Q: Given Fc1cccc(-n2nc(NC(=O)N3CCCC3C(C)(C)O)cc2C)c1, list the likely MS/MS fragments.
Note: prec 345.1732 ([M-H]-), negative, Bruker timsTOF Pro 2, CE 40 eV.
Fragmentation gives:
84.046 (34) "C4H6NO-"
110.041 (101)
112.076 (228) "C6H10NO-"
122.035 (134) "C5H4N3O-"
126.092 (24) "C7H12NO-"
128.108 (35) "C7H14NO-"
173.052 (51) "C10H6FN2-"
189.046 (20)
189.071 (28)
190.078 (573) "C10H9FN3-"
216.058 (999) "C11H7FN3O-"
287.132 (263) "C15H16FN4O-"
